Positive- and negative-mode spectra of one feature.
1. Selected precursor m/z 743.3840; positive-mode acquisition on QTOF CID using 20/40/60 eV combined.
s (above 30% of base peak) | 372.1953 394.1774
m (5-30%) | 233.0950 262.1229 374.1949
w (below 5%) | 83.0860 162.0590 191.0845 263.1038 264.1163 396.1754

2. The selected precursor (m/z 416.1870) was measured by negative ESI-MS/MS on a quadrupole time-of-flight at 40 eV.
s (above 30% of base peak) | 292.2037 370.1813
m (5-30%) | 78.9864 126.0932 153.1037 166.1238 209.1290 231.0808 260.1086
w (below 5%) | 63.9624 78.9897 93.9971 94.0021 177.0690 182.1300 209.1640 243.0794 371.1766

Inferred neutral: 371.1884 from 743.3840 as [2M+H]+, 371.1888 from 416.1870 as [M+HCOO]-
- Chemical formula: C17H29N3O4S
- Determine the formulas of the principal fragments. from the [M+HCOO]- precursor, 370.1813 C17H28N3O4S-; 292.2037 C16H26N3O2-; 166.1238 C10H16NO-; 153.1037 C8H13N2O-; 126.0932 C7H12NO-
- Structure, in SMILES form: CS(=O)(=O)N1CCC(CNC(=O)C2CN(C(=O)C3CCCCC3)C2)C1
- Name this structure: 1-cyclohexanecarbonyl-N-[(1-methanesulfonylpyrrolidin-3-yl)methyl]azetidine-3-carboxamide
